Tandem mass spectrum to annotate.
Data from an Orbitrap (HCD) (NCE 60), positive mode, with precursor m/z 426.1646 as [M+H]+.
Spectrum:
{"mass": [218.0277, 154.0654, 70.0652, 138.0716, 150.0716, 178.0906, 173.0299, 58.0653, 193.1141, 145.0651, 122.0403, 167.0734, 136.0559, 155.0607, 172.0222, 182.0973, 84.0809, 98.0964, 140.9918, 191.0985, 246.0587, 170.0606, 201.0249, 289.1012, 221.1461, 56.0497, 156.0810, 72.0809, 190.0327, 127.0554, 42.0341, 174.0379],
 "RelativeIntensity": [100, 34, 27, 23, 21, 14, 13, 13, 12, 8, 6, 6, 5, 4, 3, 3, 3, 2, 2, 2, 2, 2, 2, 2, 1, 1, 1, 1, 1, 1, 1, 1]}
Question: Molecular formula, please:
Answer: C23H24FN3O2S
Question: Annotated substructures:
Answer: tertiary amine; aniline nitrogen; sulfonamide; benzene ring; piperazine; aryl fluoride
Question: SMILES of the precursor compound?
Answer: O=S1(=O)c2cccc3cccc(c23)N1CCCN1CCN(c2ccc(F)cc2)CC1
Question: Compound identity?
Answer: Fananserin
